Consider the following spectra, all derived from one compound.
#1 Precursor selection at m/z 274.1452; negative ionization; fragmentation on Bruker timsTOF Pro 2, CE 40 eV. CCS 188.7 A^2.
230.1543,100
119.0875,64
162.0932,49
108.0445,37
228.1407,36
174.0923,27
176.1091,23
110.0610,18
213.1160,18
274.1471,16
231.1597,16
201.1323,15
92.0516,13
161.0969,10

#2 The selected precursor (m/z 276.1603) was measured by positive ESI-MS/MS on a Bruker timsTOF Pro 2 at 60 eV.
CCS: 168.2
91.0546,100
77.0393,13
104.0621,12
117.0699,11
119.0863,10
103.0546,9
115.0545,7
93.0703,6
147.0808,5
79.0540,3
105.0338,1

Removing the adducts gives 275.1525 from 274.1452 as [M-H]-, 275.1530 from 276.1603 as [M+H]+.
Which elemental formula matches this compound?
C16H21NO3
Assign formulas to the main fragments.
from the [M+H]+ precursor, 119.0863 C9H11+, 117.0699 C9H9+, 104.0621 C8H8+, 91.0546 C7H7+, 77.0393 C6H5+
Can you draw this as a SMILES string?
CC(C)c1cccc(C(=O)N2CCC(C(=O)O)CC2)c1
